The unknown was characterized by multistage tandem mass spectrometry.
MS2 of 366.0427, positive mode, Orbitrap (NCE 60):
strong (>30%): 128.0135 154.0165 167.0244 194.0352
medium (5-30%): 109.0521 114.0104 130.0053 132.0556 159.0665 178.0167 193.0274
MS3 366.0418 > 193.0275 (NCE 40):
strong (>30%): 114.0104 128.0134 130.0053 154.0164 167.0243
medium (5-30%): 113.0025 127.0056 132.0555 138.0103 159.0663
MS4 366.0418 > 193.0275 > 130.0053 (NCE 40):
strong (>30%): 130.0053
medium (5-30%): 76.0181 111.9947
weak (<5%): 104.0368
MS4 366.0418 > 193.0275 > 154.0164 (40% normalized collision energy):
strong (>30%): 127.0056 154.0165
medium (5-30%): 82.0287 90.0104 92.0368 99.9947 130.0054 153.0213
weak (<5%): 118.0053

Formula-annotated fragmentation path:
C14H13ClN5O3S+ -(C6H7NO3S)-> C8H6ClN4+ -(C2HN)-> C6H5ClN3+
Q: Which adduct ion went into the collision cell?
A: [M+H]+
Q: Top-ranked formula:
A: C14H12ClN5O3S
Q: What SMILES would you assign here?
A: COc1cncc(S(=O)(=O)Nc2ccn(-c3ncccc3Cl)n2)c1
